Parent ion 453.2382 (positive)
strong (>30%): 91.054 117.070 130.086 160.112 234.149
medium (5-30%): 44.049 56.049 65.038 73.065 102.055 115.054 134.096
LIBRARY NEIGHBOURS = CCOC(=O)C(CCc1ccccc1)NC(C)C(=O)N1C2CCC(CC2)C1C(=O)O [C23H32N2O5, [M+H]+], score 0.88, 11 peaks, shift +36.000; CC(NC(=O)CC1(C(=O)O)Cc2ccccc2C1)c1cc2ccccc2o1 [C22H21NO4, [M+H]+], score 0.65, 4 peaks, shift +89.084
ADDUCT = [M+H]+
FORMULA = C26H32N2O5
FRAGMENTS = 234.149 C14H20NO2+; 130.086 C6H12NO2+; 117.070 C9H9+
CLASS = Peptidomimetics / Peptoid-peptide hybrids
GROUPS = carboxylic acid; ester; amide; secondary amine; benzene ring
NAME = Delapril
SMILES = CCOC(=O)C(CCc1ccccc1)NC(C)C(=O)N(CC(=O)O)C1Cc2ccccc2C1
INSTRUMENT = Orbitrap ID-X, MSn scans merged into one pseudo-MS2
COLLISION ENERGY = merged NCE 20/30/40/60
